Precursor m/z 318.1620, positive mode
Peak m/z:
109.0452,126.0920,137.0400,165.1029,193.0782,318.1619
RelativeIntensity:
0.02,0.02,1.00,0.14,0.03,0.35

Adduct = [M+H]+
Formula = C17H20FN3O2
Fragments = 137.0400 C8H6FO+
Rdbe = 9
Groups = amide, benzene ring, aryl fluoride
Smiles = Cc1nnc(CC2CCC(NC(=O)c3ccc(F)cc3C)C2)o1
Name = 4-fluoro-2-methyl-N-[(1S,3R)-3-[(5-methyl-1,3,4-oxadiazol-2-yl)methyl]cyclopentyl]benzamide
Instrument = Bruker timsTOF Pro 2
Collision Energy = 20 eV
Ccs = 173.2
